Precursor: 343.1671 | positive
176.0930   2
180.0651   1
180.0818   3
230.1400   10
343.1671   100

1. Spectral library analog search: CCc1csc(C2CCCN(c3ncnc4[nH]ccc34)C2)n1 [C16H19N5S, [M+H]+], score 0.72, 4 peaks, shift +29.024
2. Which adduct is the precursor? [M+H]+
3. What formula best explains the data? C17H19FN6O
4. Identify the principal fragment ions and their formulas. 230.1400 C12H16N5+; 180.0818 C10H11FNO+
5. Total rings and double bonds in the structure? 11
6. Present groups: pyridine; pyrrolidine; pyrimidine; aryl fluoride
7. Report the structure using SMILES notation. Cc1nc2ncnn2c(N2CCC(COc3ccc(F)cn3)C2)c1C
8. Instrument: Orbitrap ID-X
9. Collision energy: NCE 20
